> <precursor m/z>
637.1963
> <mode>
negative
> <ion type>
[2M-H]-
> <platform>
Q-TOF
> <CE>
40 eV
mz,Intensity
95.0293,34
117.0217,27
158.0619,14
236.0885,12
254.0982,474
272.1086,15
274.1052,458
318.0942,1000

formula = C17H15F2NO3
name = 3-fluoro-4-{[3-(3-fluorophenyl)propyl]carbamoyl}benzoic acid
smiles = O=C(O)c1ccc(C(=O)NCCCc2cccc(F)c2)c(F)c1
